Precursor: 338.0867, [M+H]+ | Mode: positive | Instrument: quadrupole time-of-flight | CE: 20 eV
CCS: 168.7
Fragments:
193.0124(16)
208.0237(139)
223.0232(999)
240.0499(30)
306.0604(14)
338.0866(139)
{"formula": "C16H16FNO4S", "groups": "ester, amide, methoxy, benzene ring, thiophene, aryl fluoride", "smiles": "COC(=O)c1sc2cccc(F)c2c1CNC(=O)C1CCOC1"}
